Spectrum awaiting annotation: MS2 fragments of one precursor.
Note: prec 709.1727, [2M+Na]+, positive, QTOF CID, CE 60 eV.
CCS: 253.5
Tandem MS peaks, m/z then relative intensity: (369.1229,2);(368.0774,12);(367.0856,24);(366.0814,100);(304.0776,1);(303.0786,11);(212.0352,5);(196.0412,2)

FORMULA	C15H21NO4S2
GROUPS	sulfone; sulfonamide; benzene ring
SMILES	Cc1ccc(S(=O)(=O)N(C2CC2)C2CCS(=O)(=O)C2)c(C)c1
